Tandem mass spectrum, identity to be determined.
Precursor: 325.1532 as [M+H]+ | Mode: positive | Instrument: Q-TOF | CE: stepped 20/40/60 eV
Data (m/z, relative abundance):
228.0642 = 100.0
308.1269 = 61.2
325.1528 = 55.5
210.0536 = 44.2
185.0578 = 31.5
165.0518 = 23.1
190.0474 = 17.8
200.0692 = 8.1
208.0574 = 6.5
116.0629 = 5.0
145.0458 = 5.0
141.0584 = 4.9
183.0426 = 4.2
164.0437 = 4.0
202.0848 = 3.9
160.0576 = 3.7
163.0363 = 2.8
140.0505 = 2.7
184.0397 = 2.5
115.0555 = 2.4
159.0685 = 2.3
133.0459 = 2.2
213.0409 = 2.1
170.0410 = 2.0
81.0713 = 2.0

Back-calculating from [M+H]+, 325.1532 - 1.0073 yields a neutral mass of 324.1459 Da.
How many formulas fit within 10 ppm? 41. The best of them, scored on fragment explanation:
C12H25FN4OS2 +1.7 ppm, 93%
C17H19F3N2O +3.0 ppm, 98%
C11H21FN4O6 +4.4 ppm, 92%
Formula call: C17H19F3N2O | +3.0 ppm | RDBE 8
Can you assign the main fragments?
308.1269 C17H17F3NO+, loss of ammonia (H3N)
228.0642 C11H9F3NO+, loss of C6H11N
210.0536 C11H7F3N+, loss of C6H13NO
200.0692 C10H9F3N+, loss of C7H11NO
185.0578 C10H8F3+, loss of C7H12N2O
Substructure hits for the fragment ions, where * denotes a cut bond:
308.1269 *C1CC(C(=O)N2CCc3ccc(C(F)(F)F)cc3C2)C2CC12
228.0642 *C(=O)N1CCc2ccc(C(F)(F)F)cc2C1
200.0692 *N1CCc2ccc(C(F)(F)F)cc2C1
185.0578 *CCc1ccc(C(F)(F)F)cc1C*
The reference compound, NC1CC(C(=O)N2CCc3ccc(C(F)(F)F)cc3C2)C2CC12, has the formula C17H19F3N2O.
